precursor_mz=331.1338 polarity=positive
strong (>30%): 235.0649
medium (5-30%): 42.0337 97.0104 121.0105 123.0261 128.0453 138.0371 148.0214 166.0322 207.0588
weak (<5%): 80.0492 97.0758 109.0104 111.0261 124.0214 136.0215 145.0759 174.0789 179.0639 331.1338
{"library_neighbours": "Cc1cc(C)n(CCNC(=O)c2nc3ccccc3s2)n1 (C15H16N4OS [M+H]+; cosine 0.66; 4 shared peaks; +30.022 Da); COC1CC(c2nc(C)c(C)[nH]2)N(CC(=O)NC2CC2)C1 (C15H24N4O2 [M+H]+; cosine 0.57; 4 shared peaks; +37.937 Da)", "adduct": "[M+H]+", "candidate_formulas": "C19H19FO4 (-0.6 ppm), C15H18N6OS (+0.7 ppm), C13H20FN4O3P (+2.5 ppm), C10H22N2O10 (-2.8 ppm); 33 CHNOPSFCl formulas within 5 ppm", "formula": "C15H18N6OS", "fragments": "235.0649 C10H11N4OS+; 138.0371 C7H8NS+; 136.0215 C7H6NS+; 124.0214 C6H6NS+; 111.0261 C6H7S+; 109.0104 C6H5S+; 97.0104 C5H5S+; 42.0337 C2H4N+", "smiles": "Cc1cc(C)n(C(CNC(=O)c2cn(C)nn2)c2cccs2)n1", "instrument": "Orbitrap ID-X", "collision_energy": "stepped or merged NCE 15/20/60"}
